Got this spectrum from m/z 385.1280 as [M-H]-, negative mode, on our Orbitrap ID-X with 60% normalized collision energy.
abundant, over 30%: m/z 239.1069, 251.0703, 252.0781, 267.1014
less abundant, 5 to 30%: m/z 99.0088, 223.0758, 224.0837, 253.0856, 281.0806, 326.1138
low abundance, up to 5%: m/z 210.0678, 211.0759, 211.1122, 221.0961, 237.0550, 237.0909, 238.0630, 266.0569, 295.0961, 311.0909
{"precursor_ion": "C21H21O7-", "formula": "C21H22O7", "smiles": "COCC1OC(=O)c2coc3c2C1(C)C1=C(C3=O)C2CCC(=O)C2(C)CC1O"}
